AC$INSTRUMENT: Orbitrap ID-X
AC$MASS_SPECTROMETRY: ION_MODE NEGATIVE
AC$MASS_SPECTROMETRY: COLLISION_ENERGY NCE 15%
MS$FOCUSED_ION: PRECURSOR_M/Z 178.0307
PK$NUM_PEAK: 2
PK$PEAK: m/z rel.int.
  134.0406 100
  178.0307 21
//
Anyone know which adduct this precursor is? [M-H]-
What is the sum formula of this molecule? C9H6FNO2
Structure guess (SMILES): O=C(O)c1cc2cc(F)ccc2[nH]1
Compound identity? 5-Fluoroindole-2-carboxylic acid
